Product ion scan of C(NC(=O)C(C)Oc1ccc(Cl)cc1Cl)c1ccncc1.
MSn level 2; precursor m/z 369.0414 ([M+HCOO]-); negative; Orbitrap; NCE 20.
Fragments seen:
44.9977/42
160.9559/100 (C6H3Cl2O-)
251.0139/13
323.0352/55 (C15H13Cl2N2O2-)
